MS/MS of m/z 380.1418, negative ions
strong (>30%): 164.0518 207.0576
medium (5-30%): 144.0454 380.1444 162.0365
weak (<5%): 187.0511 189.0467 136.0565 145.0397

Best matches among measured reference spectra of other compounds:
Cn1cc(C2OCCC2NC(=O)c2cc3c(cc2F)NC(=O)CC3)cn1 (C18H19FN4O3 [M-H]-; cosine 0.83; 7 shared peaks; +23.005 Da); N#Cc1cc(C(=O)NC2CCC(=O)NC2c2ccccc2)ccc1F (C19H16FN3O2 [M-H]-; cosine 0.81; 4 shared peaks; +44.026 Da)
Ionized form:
[M-H]-
Composition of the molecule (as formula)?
C21H20FN3O3
Composition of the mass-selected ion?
C21H19FN3O3-
Connectivity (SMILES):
O=C1CCc2cc(C(=O)NC3CCC(=O)NC3c3ccccc3)c(F)cc2N1
Name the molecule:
rac-7-fluoro-2-oxo-N-[(2R,3S)-6-oxo-2-phenylpiperidin-3-yl]-1,2,3,4-tetrahydroquinoline-6-carboxamide
Instrument:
Bruker timsTOF Pro 2
Which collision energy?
40 eV
Collision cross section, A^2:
199.2
